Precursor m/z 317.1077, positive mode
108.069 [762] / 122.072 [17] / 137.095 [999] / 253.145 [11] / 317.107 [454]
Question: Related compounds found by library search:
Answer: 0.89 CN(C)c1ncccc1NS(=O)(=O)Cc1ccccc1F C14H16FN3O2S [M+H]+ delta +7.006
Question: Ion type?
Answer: [M+H]+
Question: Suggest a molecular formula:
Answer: C15H16N4O2S
Question: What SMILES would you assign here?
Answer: Cc1ccc(C#N)cc1S(=O)(=O)Nc1cccnc1N(C)C
Question: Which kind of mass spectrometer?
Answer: Bruker timsTOF Pro 2
Question: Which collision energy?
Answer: 20 eV
Question: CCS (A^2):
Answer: 170.9
